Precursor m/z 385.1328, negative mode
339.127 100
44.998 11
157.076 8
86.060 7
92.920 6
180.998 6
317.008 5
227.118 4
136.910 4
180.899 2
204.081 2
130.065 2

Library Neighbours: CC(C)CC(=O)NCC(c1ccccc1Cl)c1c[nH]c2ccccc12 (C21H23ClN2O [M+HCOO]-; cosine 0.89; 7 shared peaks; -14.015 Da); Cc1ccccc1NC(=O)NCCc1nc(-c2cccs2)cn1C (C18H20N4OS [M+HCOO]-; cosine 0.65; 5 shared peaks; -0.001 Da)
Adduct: [M+HCOO]-
Formula: C20H21ClN2O
Fragments: 339.127 C20H20ClN2O-, 227.118 C14H15N2O-, 86.060 C4H8NO-
Rdbe: 11
Smiles: CC(C)C(=O)NCC(c1ccccc1Cl)c1c[nH]c2ccccc12
Instrument: Orbitrap ID-X, MSn scans merged into one pseudo-MS2
Collision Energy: stepped or merged NCE 15/20/40/60
